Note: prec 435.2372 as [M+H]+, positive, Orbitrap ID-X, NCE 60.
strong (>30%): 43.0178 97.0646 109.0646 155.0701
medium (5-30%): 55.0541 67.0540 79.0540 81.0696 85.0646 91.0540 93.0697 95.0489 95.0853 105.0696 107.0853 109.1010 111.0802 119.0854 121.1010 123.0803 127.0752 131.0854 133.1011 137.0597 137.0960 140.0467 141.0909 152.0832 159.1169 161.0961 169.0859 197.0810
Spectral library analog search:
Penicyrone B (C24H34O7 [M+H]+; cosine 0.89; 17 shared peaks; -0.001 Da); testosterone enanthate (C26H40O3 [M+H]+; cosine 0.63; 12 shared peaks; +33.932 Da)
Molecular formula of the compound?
C24H34O7
Best-matching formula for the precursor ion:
C24H35O7+
Peak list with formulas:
155.0701 C8H11O3+; 140.0467 C7H8O3+; 109.0646 C7H9O+; 97.0646 C6H9O+; 43.0178 C2H3O+
Origin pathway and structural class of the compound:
Polyketides; Linear polyketides
Give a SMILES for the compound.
CC1OC(C)(C=C(C)C=C(C)C(O)C(C)(O)c2oc(=O)c(C)c(OC)c2C)C2OC12C
What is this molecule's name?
Verrucosidinol
Isolated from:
Penicillium aurantiogriseum
